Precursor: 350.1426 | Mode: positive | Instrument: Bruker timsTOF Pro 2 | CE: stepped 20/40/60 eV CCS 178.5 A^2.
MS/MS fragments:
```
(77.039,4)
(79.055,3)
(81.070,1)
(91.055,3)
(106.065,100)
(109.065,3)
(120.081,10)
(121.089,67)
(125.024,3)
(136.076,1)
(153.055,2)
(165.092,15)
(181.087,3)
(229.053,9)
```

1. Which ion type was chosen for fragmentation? [M+H]+
2. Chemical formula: C18H23NO4S
3. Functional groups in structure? aniline nitrogen, sulfonamide, benzene ring
4. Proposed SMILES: c1(OCC)cc(S(=O)(=O)N(CC)c2ccccc2)ccc1OCC
5. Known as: 3,4-diethoxy-N-ethyl-N-phenylbenzene-1-sulfonamide
